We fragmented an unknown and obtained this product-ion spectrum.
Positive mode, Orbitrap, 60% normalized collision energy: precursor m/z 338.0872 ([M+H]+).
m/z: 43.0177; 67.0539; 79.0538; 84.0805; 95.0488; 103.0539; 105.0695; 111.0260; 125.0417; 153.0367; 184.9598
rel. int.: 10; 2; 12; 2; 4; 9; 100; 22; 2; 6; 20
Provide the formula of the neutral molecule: C16H19NO3S2. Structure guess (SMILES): CC(=O)c1ccc(CCNS(=O)(=O)CCc2ccccc2)s1.
